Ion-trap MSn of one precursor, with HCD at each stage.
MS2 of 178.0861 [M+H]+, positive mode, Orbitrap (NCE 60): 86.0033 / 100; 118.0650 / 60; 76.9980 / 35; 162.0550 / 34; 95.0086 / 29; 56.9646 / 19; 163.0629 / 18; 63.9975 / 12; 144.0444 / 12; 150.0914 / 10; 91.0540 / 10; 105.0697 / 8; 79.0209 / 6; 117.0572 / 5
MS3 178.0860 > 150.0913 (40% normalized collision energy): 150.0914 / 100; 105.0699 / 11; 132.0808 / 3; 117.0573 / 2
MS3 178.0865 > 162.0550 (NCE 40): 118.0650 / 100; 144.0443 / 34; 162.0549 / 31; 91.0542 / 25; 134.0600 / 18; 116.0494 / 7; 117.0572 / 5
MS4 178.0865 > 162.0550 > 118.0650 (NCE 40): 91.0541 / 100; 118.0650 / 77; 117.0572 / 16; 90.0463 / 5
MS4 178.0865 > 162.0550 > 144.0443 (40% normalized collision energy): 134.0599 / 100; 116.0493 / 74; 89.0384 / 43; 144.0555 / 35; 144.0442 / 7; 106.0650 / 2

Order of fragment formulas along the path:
C10H12NO2+ -(CO)-> C9H12NO+
C10H12NO2+ -(CH4)-> C9H8NO2+ -(CO2)-> C8H8N+
C10H12NO2+ -(CH4)-> C9H8NO2+ -(H2O)-> C9H6NO+
What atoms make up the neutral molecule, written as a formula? C10H11NO2. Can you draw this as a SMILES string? OC(=O)c1ccc2c(c1)N(C)CC2.
